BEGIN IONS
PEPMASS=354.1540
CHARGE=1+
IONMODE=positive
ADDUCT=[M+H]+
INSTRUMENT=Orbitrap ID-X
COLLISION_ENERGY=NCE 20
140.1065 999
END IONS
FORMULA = C16H18F3N5O
SMILES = FC(F)(F)c1ccc(-n2nnnc2CN2CCOC3(CCC3)C2)cc1
